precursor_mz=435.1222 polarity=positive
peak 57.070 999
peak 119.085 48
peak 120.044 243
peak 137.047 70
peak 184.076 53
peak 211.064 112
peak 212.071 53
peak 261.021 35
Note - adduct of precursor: [M+H]+
Which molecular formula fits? C20H22N2O7S
Suggested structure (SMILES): CC(C)(C)C(=O)Oc1ccc(S(=O)(=O)Nc2ccccc2C(=O)NCC(=O)O)cc1
Chemical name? Sivelestat
MS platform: Orbitrap ID-X
CE: NCE 60
